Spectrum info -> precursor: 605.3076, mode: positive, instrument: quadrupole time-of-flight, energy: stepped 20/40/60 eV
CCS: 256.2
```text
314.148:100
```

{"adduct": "[2M+Na]+", "formula": "C15H21N3O3"}
